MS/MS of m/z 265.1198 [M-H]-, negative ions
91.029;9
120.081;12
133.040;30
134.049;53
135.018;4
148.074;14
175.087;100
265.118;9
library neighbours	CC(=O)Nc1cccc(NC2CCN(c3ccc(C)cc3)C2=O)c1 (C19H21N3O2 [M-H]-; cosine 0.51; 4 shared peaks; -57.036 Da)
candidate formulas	C13H18N2O4 (+1.6 ppm), C8H19ClN6O2 (+4.8 ppm), C11H23FN2S2 (-6.0 ppm), C14H19FN2S (+6.7 ppm); 16 CHNOPSFCl formulas within 10 ppm
formula	C13H18N2O4
name	6-{[(3-ethoxy-1-hydroxycyclobutyl)methyl]amino}pyridine-2-carboxylic acid
smiles	CCOC1CC(O)(CNc2cccc(C(=O)O)n2)C1
instrument	Bruker timsTOF Pro 2
collision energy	20/40/60 eV combined
ccs	175.3
